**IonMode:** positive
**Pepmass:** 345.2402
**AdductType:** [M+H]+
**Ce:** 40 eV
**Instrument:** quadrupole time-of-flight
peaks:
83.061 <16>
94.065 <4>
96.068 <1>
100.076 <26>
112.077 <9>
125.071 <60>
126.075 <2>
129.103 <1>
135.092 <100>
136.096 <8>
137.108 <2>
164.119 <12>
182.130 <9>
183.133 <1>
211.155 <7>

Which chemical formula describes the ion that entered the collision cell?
C18H29N6O+
What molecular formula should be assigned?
C18H28N6O
What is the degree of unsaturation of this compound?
8
Best-matching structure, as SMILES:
Cc1ncc(C(C)NCC2OCCN(C)C2c2cncn2C)c(C)n1
